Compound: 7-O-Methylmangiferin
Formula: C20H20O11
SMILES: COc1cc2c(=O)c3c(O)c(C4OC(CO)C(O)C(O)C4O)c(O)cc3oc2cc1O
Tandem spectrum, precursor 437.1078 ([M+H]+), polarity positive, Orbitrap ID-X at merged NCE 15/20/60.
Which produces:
287.0550 100 C15H11O6+
317.0655 71 C16H13O7+
341.0653 68 C18H13O7+
419.0968 53 C20H19O10+
371.0757 43 C19H15O8+
401.0864 42 C20H17O9+
271.0599 31 C15H11O5+
383.0759 31 C20H15O8+
437.1077 29 C20H21O11+
313.0709 24 C17H13O6+
272.0315 24 C14H8O6+
298.0472 19 C16H10O6+
